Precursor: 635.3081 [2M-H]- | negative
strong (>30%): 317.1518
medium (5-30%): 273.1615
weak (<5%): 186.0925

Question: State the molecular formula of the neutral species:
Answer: C17H22N2O4
Question: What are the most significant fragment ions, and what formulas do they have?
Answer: 317.1518 C17H21N2O4-; 273.1615 C16H21N2O2-
Question: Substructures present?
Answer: carboxylic acid; amide; tertiary amine; benzene ring; morpholine; pyrrolidine
Question: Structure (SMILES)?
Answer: CC1CN(C(=O)c2cccc(C(=O)O)c2)CC1N1CCOCC1
Question: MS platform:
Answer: Bruker timsTOF Pro 2
Question: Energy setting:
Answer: stepped 20/40/60 eV
Question: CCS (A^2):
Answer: 253.7
